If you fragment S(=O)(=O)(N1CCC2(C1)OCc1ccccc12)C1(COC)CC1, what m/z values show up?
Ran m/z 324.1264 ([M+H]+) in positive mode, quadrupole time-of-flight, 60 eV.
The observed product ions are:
LARGE, 30-100%: 91.0549 [C7H7+] 104.0625 [C8H8+] 117.0704 [C9H9+] 128.0626 [C10H8+] 129.0700 [C10H9+] 132.0578 [C9H8O+] 144.0811 [C10H10N+] 156.0821 [C11H10N+] | MEDIUM, 5-30%: 103.0542 [C8H7+] 115.0547 [C9H7+] 116.0624 [C9H8+] 119.0499 [C8H7O+] 127.0554 [C10H7+] 131.0505 [C9H7O+] 131.0866 [C10H11+] 141.0708 [C11H9+] 143.0736 [C10H9N+] 158.0965 [C11H12N+] 172.0764 [C11H10NO+] 200.1077
